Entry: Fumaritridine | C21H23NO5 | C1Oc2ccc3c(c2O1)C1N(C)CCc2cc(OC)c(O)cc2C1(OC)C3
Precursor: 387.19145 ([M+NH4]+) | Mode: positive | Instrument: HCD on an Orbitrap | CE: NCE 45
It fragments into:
mass/charge	Height	assignment
95.08562	5	C7H11+
96.08082	10	C6H10N+
124.07579	8	C7H10NO+
132.08102	6	C9H10N+
160.07590	100	C10H10NO+
184.09729	35
187.08694	10
201.10255	30
204.10236	5	C12H14NO2+
327.17032	13
369.18076	24
387.19229	7
